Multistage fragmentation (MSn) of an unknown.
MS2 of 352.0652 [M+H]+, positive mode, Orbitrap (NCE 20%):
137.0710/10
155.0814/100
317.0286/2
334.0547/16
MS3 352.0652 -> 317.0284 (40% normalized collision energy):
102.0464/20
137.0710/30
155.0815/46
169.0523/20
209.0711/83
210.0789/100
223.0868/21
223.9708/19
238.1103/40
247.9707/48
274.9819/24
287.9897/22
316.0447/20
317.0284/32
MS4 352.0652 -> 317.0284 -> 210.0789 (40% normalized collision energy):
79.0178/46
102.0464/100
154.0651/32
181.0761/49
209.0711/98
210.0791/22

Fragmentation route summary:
C15H19BrN3O2+ -(H5NO)-> C15H14BrN2O+
Formula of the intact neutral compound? C15H18BrN3O2
SMILES: CCCc1cc(C(=O)NCC(O)c2cccc(Br)c2)n[nH]1
